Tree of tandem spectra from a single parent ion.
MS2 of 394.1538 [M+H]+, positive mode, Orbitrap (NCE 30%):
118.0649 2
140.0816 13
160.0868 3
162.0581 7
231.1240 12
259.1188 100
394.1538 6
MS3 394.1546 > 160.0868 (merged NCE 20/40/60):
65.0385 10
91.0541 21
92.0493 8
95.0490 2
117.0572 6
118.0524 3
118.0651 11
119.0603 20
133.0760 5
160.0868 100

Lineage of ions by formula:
C17H24N5O4S+ -(C8H14N2O4S)-> C9H10N3+
Formula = C17H23N5O4S
Smiles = CC1N=C(C(=O)NCCN2CCS(=O)(=O)CC2)NN(c2ccccc2)C1=O
